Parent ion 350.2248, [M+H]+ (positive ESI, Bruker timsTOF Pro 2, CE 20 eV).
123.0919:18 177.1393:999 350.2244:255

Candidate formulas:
C20H32NO2P (+1.3 ppm), C19H28FN3O2 (+2.8 ppm), C12H25F2N9O (+7.2 ppm), C16H29F6N (-8.3 ppm), C17H36NO2PS (-8.3 ppm); 22 CHNOPSFCl formulas within 10 ppm
Top-ranked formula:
C19H28FN3O2
What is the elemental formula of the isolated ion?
C19H29FN3O2+
Structure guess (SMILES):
CC1(C)CN(C(=O)C2(CF)CCOCC2)C1c1nccn1CC1CC1
